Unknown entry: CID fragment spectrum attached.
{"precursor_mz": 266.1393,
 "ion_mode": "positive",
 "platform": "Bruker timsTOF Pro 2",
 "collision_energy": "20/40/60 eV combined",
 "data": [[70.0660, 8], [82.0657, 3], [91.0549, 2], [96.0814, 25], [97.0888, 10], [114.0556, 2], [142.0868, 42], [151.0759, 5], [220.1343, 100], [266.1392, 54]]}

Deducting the [M+H]+ adduct from the precursor gives 266.1393 - 1.0073 = 265.1320 Da.
Formula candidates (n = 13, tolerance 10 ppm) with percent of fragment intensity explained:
C7H19N7O2S -0.3 ppm, 99%
C11H20FNO5 -2.0 ppm, 96%
C14H19NO4 +2.3 ppm, 100%
C8H20N5O3P +6.2 ppm, 99%
Best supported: C14H19NO4, mass error +2.3 ppm, RDBE 6.
Consistent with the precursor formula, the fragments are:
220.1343 C13H18NO2+, loss of formic acid (or H2O + CO) (CH2O2)
142.0868 C7H12NO2+, loss of C7H8O2
97.0888 C6H11N+, loss of C8H9O4
96.0814 C6H10N+, loss of C8H10O4
70.0660 C4H8N+, loss of C10H12O4; pyrrolinium (proline/pyrrolidine immonium)
The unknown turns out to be (2S)-1-[2-(4-methoxyphenoxy)ethyl]pyrrolidine-2-carboxylic acid; its formula is C14H19NO4 and its SMILES is COc1ccc(OCCN2CCCC2C(=O)O)cc1.
